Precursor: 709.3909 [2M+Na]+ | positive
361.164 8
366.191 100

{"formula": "C18H25N5O2", "fragments": "366.191 C18H25N5NaO2+", "instrument": "Bruker timsTOF Pro 2", "collision_energy": "40 eV", "ccs": "265.4"}
